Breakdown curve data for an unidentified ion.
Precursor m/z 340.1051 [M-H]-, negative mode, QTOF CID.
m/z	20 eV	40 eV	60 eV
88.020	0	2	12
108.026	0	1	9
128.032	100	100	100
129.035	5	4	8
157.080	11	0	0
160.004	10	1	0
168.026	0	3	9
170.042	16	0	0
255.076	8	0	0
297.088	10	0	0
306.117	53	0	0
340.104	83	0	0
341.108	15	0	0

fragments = 128.032 C6H4F2N-
formula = C14H17F2N5OS
smiles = CCCCn1nnnc1CSCC(=O)Nc1ccc(F)c(F)c1
